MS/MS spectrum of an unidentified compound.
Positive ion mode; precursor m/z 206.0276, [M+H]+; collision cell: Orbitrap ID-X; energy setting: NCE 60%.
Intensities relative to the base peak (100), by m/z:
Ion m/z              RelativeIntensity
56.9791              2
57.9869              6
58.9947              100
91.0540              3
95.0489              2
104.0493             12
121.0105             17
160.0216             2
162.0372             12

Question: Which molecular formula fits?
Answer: C10H7NO2S
Question: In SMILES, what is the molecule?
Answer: O=C(O)c1cnc(-c2ccccc2)s1
